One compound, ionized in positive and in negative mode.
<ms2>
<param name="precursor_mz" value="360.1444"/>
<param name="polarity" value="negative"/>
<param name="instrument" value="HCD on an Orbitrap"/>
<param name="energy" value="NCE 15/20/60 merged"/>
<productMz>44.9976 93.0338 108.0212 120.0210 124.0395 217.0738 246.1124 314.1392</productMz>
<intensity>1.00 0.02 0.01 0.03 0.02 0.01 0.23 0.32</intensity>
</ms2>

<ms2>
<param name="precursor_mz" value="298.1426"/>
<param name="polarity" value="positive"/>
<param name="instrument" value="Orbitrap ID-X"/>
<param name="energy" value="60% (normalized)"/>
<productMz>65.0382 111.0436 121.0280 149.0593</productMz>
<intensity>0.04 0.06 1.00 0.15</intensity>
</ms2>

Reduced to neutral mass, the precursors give 315.1462 from 360.1444 as [M+HCOO]-; 315.1459 from 298.1426 as [M+H-H2O]+.
Q: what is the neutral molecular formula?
C18H21NO4
Main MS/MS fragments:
from the [M+HCOO]- precursor, 314.1392 C18H20NO4-, 246.1124 C14H16NO3-, 120.0210 C7H4O2-
Canonical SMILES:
CCOc1ccc(C(=O)NCC(O)(c2ccco2)C2CC2)cc1
